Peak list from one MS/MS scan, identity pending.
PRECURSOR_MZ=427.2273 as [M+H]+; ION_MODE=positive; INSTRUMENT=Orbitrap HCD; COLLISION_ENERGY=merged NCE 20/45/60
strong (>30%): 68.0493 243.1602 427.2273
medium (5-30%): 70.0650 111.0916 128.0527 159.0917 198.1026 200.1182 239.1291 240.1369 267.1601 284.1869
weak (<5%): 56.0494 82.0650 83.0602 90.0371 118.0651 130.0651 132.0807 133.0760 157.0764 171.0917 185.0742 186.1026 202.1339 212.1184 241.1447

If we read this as [M+H]+, the neutral should be 427.2273 - 1.0073 = 426.2200 Da.
There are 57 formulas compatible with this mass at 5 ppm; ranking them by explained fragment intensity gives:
C22H30N6OS -0.4 ppm, 100%
C17H25F3N10 -3.6 ppm, 96%
C24H31ClN4O +3.2 ppm, 94%
C23H31N4O2P +3.7 ppm, 94%
The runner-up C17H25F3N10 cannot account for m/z 128.0527, which C22H30N6OS explains as C6H10NS+.
best_formula=C22H30N6OS ppm_error=-0.4 rdbe=11
Working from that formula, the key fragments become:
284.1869 C16H22N5+, loss of C6H9NOS
267.1601 C16H19N4+, loss of C6H12N2OS
243.1602 C14H19N4+, loss of C8H12N2OS
239.1291 C14H15N4+, loss of C8H16N2OS
200.1182 C12H14N3+, loss of C10H17N3OS
198.1026 C12H12N3+, loss of C10H19N3OS
159.0917 C10H11N2+, loss of C12H20N4OS
70.0650 C4H8N+, loss of C18H23N5OS; pyrrolinium (proline/pyrrolidine immonium)
68.0493 C4H6N+, loss of C18H25N5OS
Observed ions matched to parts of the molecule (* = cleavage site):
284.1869 *NCC(*)N1CCN(c2cc(C)nn2-c2ccccc2)CC1
243.1602 *N1CCN(c2cc(C)nn2-c2ccccc2)CC1
239.1291 *N1CCN(c2cc(C)nn2-c2ccccc2)CC1
159.0917 *c1cc(C)nn1-c1ccccc1
Solution: Teneligliptin (C22H30N6OS), SMILES n1c(C)cc(N2CCN(C3CNC(C(=O)N4CCSC4)C3)CC2)n1-c1ccccc1.
